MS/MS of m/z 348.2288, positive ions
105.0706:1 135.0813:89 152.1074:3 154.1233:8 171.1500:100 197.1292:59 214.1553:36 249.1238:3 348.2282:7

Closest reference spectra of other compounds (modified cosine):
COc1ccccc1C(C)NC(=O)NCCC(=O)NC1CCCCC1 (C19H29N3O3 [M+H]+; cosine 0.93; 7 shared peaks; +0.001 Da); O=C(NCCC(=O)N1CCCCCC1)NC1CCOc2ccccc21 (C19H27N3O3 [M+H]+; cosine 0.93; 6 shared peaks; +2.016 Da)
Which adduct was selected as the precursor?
[M+H]+
Neutral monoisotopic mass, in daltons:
347.2209
Possible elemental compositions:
C19H29N3O3 (+1.8 ppm), C17H26FN7 (-5.3 ppm), C15H25N9O (+9.6 ppm); 20 CHNOPSFCl formulas within 10 ppm
Assigned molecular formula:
C19H29N3O3
Which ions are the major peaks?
197.1292 C10H17N2O2+, 171.1500 C9H19N2O+, 135.0813 C9H11O+
Proposed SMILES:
COc1ccccc1C(C)NC(=O)NCCC(=O)N1CCCCCC1
Instrument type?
Bruker timsTOF Pro 2
CE:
20 eV
CCS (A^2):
187.8
